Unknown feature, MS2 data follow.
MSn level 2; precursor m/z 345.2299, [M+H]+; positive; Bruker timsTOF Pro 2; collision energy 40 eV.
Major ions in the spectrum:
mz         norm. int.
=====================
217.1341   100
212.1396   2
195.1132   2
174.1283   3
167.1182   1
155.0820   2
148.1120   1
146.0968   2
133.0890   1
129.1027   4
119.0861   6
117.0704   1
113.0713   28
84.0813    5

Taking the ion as [M+H]+, the neutral mass is 345.2299 - 1.0073 = 344.2226 Da.
Even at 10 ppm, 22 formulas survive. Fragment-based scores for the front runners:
C10H30FN8O2P +3.7 ppm, 72%
C19H28N4O2 +4.1 ppm, 98%
C9H26F2N10O2 +5.2 ppm, 75%
C12H25FN10O +8.5 ppm, 95%
Given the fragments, C19H28N4O2 is the most plausible formula (+4.1 ppm; RDBE 8).
Product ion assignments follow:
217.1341 C13H17N2O+, loss of C6H12N2O
129.1027 C6H13N2O+, loss of C13H16N2O
119.0861 C9H11+, loss of C10H18N4O2
113.0713 C5H9N2O+, loss of C14H20N2O
84.0813 C5H10N+, loss of C14H19N3O2
Verdict: O=C(NCCCN1CCc2ccccc2C1)NC1CCCCNC1=O (formula C19H28N4O2).
